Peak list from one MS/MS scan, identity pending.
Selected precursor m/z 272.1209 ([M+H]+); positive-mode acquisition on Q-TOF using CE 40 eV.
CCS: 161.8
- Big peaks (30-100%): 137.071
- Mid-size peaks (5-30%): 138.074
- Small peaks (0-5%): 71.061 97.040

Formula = C12H15F2N3O2
Smiles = O=C(NCc1cc2n(n1)CCCO2)C1CC1C(F)F
Name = (1S,2S)-2-(difluoromethyl)-N-({5H,6H,7H-pyrazolo[3,2-b][1,3]oxazin-2-yl}methyl)cyclopropane-1-carboxamide
